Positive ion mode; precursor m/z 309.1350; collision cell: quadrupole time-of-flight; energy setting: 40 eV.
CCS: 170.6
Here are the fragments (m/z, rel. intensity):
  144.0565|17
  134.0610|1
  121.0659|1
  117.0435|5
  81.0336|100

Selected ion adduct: [M+H]+
What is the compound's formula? C17H16N4O2
Which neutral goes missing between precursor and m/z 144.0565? C9H11NO2
Report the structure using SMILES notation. C1(N(Cc2ccco2)C(=O)c2cccc(-n3cccn3)n2)CC1
